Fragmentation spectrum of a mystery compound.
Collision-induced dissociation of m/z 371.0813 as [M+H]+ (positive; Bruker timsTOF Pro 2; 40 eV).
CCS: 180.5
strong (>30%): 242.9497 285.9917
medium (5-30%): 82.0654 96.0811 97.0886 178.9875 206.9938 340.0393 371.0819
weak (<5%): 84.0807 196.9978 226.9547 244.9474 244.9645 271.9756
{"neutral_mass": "370.0730", "precursor_ion": "C14H19ClF3N2O2S+", "fragments": "340.0393 C13H14ClF3NO2S+; 285.9917 C9H8ClF3NO2S+; 242.9497 C7H3ClF3O2S+; 178.9875 C7H3ClF3+; 96.0811 C6H10N+", "neutral_losses": "CH5N (methylamine) to 340.0393", "formula": "C14H18ClF3N2O2S", "rdbe": "5", "groups": "secondary amine; sulfonamide; benzene ring; piperidine; trifluoromethyl; aryl chloride", "smiles": "CNCC1CCCN(S(=O)(=O)c2ccc(Cl)c(C(F)(F)F)c2)C1"}
